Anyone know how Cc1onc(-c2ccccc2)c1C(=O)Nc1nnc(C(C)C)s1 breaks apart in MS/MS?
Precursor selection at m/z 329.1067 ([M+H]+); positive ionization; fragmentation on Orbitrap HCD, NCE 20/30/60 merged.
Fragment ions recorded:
Peak m/z	Relative %
43.0177	5.9
95.0487	8.9
105.0442	3.4
116.0490	11.0
144.0440	100.0
186.0549	30.2
329.1067	60.1
